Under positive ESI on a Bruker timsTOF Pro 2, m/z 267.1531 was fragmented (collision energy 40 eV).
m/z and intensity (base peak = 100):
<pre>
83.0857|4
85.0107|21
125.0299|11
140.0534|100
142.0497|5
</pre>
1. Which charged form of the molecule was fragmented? [M+H]+
2. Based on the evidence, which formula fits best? C14H22N2OS
3. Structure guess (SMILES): CCc1nc(C(C)NC(=O)CC2CCCC2)cs1
4. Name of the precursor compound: 2-cyclopentyl-N-[1-(2-ethyl-1,3-thiazol-4-yl)ethyl]acetamide
